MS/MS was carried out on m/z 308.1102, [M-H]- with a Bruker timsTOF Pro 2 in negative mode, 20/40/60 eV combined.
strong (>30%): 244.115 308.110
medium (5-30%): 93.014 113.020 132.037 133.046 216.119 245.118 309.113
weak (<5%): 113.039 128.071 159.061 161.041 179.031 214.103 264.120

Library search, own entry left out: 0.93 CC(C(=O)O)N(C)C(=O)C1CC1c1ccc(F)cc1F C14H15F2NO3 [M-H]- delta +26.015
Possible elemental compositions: C14H19F4NS (+0.1 ppm), C16H17F2NO3 (-0.6 ppm), C10H20ClN5O4 (-9.4 ppm); 35 CHNOPSFCl formulas within 10 ppm
What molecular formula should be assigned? C16H17F2NO3
Formula, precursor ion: C16H16F2NO3-
How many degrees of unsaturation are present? 8
What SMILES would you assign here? O=C(O)C1CCCCN1C(=O)C1CC1c1ccc(F)cc1F
Name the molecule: (2R)-1-[2-(2,4-difluorophenyl)cyclopropanecarbonyl]piperidine-2-carboxylic acid
